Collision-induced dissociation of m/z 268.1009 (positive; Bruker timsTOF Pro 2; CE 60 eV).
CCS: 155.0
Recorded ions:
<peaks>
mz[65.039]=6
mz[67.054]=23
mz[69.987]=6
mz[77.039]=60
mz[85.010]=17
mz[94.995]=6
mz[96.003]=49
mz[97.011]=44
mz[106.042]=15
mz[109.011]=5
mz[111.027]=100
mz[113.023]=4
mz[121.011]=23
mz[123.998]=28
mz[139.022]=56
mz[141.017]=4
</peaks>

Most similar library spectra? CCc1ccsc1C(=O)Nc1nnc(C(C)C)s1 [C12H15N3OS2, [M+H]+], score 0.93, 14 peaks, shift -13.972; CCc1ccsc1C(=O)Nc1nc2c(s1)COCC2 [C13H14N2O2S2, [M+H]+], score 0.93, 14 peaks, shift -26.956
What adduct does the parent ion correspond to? [M+H-NH3]+
If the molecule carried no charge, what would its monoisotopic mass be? 284.1195
Formula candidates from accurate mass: C13H17F5O (+0.8 ppm), C13H20N2O3S (+2.5 ppm), C9H19F2N4O2P (-4.2 ppm); 29 CHNOPSFCl formulas within 10 ppm
Empirical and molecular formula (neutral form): C13H20N2O3S
Assigned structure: CCc1ccsc1C(=O)N(CCOC)C(C)C(N)=O
